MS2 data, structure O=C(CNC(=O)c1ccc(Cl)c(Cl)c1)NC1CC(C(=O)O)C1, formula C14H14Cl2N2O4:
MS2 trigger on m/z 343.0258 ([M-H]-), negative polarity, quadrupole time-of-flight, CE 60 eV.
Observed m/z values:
m/z = 114.056 height = 100 label = C5H8NO2-, m/z = 99.020 height = 87 label = C3H3N2O2-, m/z = 183.973 height = 37 label = C8H4Cl2N-,
m/z = 144.961 height = 22 label = C6H3Cl2-, m/z = 71.015 height = 10 label = C3H3O2-, m/z = 83.025 height = 4 label = C3H3N2O-,
m/z = 96.046 height = 3 label = C5H6NO-, m/z = 118.037 height = 2, m/z = 130.027 height = 2
